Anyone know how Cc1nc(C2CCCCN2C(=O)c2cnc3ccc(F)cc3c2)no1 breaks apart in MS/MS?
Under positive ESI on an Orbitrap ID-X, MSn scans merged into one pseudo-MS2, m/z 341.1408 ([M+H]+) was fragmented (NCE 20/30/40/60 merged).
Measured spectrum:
# STRONG (over 30%)
99.023 146.040 [C9H5FN+] 164.051 174.035 [C10H5FNO+]
# MEDIUM (5 to 30%)
100.018 119.029 126.034 [C9H4N+] 144.044 147.035 154.040 257.109 [C15H14FN2O+] 341.141 [C18H18FN4O2+]
